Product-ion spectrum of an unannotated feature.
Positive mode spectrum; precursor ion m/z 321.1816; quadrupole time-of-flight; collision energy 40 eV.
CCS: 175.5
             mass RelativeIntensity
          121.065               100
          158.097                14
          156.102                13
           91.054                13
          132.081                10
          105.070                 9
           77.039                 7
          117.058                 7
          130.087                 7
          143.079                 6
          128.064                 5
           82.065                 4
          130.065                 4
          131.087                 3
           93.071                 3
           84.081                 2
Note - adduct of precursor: [M+H]+. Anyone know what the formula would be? C17H24N2O4. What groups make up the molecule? carboxylic acid, amide, methoxy, tertiary amine, benzene ring. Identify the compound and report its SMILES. CCN(CC(=O)O)C1CC(NC(=O)C(OC)c2ccccc2)C1.
